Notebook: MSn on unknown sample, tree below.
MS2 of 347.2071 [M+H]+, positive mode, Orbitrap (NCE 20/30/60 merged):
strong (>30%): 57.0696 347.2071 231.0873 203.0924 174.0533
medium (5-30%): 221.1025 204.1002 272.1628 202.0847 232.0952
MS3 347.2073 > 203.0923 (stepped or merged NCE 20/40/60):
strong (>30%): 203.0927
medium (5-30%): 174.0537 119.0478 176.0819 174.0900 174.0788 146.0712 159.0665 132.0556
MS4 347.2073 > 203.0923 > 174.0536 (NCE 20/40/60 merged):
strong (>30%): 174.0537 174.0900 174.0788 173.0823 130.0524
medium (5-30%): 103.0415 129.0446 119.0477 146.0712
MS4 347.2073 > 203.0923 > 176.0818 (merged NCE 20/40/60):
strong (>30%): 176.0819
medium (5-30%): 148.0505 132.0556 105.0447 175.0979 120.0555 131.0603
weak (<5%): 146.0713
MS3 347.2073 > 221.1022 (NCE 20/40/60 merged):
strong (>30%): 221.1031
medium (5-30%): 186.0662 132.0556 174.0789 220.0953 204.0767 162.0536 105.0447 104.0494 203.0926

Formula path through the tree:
C18H27N4O3+ -(C8H16O2)-> C10H11N4O+ -(C2H5)-> C8H6N4O+
C18H27N4O3+ -(C8H16O2)-> C10H11N4O+ -(CHN)-> C9H10N3O+
C18H27N4O3+ -(C8H14O)-> C10H13N4O2+
{"formula": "C18H26N4O3", "smiles": "CCCCC(CC)C(=O)Nc1ccc(N2CCOCC2)c2nonc12"}
